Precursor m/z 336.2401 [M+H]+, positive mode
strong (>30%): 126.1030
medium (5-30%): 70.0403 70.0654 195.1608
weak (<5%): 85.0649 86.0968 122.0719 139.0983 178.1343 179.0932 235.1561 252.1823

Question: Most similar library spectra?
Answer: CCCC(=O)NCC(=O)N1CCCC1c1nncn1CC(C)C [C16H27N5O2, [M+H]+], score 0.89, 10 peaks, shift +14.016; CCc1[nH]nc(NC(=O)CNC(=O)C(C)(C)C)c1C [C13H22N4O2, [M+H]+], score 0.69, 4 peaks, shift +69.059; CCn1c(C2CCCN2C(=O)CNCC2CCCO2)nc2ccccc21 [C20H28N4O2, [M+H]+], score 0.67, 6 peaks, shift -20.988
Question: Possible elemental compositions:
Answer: C17H29N5O2 (+2.1 ppm), C15H34N3O3P (-2.8 ppm), C16H34ClN3O2 (-3.4 ppm), C17H37NOS2 (+3.5 ppm), C22H29N3 (-9.9 ppm); 11 CHNOPSFCl formulas within 10 ppm
Question: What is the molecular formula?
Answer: C17H29N5O2
Question: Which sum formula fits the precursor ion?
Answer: C17H30N5O2+
Question: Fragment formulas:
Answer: 126.1030 C6H12N3+, 70.0654 C4H8N+, 70.0403 C2H4N3+
Question: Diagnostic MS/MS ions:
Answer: 70.0654 = pyrrolinium (proline/pyrrolidine immonium)
Question: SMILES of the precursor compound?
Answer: C(=O)(NCC(=O)N1CCCC1c1nncn1CC(C)C)C(C)CC
Question: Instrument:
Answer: Bruker timsTOF Pro 2
Question: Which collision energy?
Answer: 40 eV
Question: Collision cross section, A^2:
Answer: 178.9
